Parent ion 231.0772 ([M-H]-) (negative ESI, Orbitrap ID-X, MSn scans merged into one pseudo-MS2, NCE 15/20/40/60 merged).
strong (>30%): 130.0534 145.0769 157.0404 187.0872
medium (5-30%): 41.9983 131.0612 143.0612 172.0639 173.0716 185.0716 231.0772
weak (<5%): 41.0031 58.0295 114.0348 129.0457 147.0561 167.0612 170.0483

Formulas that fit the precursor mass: C9H16ClF3O (+1.3 ppm), C12H12N2O3 (-1.4 ppm), C7H13ClN6O (+2.3 ppm); 7 CHNOPSFCl formulas within 5 ppm. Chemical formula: C12H12N2O3. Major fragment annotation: 187.0872 C11H11N2O-; 185.0716 C11H9N2O-; 157.0404 C9H5N2O-; 145.0769 C9H9N2-; 143.0612 C9H7N2-; 131.0612 C8H7N2-; 130.0534 C8H6N2-; 41.9983 CNO-. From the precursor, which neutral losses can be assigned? CO2 (carbon dioxide) to 187.0872; CH2O2 (formic acid (or H2O + CO)) to 185.0716. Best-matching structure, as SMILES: CC(=O)Nc1cccc2c1ccn2CC(=O)O.
